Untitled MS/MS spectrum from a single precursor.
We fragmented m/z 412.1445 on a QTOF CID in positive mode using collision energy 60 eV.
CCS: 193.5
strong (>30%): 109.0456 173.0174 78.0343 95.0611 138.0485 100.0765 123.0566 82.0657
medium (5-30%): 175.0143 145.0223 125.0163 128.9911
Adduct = [M+H]+
Formula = C19H23ClFN3O4
Groups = amide, benzene ring, aryl fluoride, aryl chloride
Smiles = CC(Oc1ccc(F)cc1Cl)C(=O)NC1(c2nc(C(C)C)no2)CCOCC1
